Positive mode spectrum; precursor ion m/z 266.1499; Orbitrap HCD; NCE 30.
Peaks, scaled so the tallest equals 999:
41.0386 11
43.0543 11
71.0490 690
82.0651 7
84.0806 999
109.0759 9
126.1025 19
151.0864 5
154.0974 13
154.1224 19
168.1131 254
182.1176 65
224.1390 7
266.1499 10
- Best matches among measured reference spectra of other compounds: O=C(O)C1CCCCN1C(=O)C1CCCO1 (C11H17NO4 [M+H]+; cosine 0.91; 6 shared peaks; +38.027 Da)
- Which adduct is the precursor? [M+H]+
- Exact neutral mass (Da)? 265.1426
- Formula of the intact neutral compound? C13H19N3O3
- Which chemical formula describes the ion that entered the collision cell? C13H20N3O3+
- Assigned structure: Cc1nc(C2CCCCN2C(=O)C2CCCO2)no1
